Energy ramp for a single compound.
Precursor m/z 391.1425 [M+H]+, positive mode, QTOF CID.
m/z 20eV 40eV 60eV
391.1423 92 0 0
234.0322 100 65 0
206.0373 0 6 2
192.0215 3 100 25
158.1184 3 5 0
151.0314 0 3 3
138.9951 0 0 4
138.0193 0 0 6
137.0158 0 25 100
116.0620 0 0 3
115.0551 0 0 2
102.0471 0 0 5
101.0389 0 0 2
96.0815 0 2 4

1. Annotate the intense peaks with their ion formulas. 234.0322 C12H9ClNO2+; 192.0215 C10H7ClNO+
2. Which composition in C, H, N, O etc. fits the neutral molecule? C20H23ClN2O4
3. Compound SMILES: O=C(O)CCC1CCCN(C(=O)CCc2ncc(-c3ccc(Cl)cc3)o2)C1
